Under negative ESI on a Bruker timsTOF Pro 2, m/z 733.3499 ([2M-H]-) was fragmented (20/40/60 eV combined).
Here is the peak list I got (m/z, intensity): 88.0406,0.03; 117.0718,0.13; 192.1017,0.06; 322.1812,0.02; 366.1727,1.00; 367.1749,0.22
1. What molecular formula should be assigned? C22H25NO4
2. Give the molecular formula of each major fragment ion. 366.1727 C22H24NO4-, 192.1017 C11H14NO2-, 117.0718 C9H9-
3. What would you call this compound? (3S,4R)-1-{2-[(2-methylphenyl)methoxy]propanoyl}-4-phenylpyrrolidine-3-carboxylic acid
4. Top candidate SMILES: Cc1ccccc1COC(C)C(=O)N1CC(C(=O)O)C(c2ccccc2)C1
